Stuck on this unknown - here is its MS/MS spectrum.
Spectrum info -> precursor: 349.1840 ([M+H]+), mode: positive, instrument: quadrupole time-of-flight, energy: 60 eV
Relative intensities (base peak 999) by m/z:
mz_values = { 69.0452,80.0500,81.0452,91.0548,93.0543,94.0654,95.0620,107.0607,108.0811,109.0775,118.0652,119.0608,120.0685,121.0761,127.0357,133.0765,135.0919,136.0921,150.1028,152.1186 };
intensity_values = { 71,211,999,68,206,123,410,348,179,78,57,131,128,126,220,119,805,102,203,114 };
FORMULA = C18H22F2N4O
SMILES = CC(CNC(=O)N1CCC(c2ccn[nH]2)CC1)c1ccc(F)cc1F
